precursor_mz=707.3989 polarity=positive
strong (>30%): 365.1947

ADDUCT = [2M+Na]+
NEUTRAL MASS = 342.2056
FORMULA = C19H26N4O2
INSTRUMENT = Bruker timsTOF Pro 2
COLLISION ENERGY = 60 eV
CCS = 253.2
